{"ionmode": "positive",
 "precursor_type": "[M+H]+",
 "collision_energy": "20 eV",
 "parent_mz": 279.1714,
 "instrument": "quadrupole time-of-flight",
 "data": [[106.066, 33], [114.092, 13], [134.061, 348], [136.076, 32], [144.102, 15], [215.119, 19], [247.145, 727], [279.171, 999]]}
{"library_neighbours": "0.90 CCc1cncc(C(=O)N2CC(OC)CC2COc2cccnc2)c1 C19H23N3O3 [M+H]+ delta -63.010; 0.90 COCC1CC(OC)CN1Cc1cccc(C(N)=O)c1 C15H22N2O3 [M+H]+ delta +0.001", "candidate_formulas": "C15H22N2O3 (+3.9 ppm), C15H22F4 (-5.9 ppm), C10H20F2N6O (-9.1 ppm); 13 CHNOPSFCl formulas within 10 ppm", "formula": "C15H22N2O3", "smiles": "CCc1cncc(C(=O)N2CC(OC)CC2COC)c1", "name": "3-ethyl-5-[(2S,4S)-4-methoxy-2-(methoxymethyl)pyrrolidine-1-carbonyl]pyridine"}
